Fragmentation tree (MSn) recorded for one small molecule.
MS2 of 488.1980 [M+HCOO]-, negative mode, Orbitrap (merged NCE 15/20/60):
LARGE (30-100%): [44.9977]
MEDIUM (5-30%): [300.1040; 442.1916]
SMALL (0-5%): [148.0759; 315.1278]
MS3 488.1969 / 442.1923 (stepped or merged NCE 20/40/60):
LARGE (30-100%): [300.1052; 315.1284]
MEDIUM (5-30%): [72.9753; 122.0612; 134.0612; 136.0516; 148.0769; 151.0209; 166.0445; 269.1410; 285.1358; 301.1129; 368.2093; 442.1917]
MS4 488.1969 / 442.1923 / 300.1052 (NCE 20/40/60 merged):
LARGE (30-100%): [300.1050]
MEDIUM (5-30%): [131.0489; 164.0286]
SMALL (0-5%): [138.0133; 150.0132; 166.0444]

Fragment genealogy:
C23H30N5O5S-, minus CH2O2 gives C22H28N5O3S-
formula: C22H29N5O3S
smiles: C1CN(c2cc(SCC(=O)NCC3CCCO3)ncn2)CCN1c1cccc(OC)c1
name: 2-({6-[4-(3-METHOXYPHENYL)PIPERAZIN-1-YL]PYRIMIDIN-4-YL}SULFANYL)-N-[(OXOLAN-2-YL)METHYL]ACETAMIDE
